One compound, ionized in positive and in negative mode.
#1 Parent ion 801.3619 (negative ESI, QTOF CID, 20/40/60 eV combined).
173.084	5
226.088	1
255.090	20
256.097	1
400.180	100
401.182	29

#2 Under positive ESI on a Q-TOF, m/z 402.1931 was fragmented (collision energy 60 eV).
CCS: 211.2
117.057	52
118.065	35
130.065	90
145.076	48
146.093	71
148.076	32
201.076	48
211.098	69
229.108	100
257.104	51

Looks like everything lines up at 401.1846 from 801.3619 as [2M-H]-; 401.1858 from 402.1931 as [M+H]+ neutral.
Q: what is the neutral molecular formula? C23H23N5O2
Q: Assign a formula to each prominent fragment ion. from the [2M-H]- precursor, 400.180 C23H22N5O2-; 255.090 C13H11N4O2-; 173.084 C9H9N4-
Which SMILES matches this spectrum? c1(C)c(-c2ccncc2)n[nH]c1NC(=O)C1CC(=O)N(c2ccc3c(c2)CCC3)C1
